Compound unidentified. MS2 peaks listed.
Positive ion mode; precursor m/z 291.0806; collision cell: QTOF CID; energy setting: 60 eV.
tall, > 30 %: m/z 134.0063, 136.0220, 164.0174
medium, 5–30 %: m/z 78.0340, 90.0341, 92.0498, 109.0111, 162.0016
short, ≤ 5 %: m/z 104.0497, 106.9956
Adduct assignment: [M+H]+. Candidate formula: C14H14N2O3S. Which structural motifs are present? carboxylic acid, amide, pyridine, piperidine, thiophene. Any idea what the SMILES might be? O=C(O)C1CCCN(C(=O)c2cnc3ccsc3c2)C1.
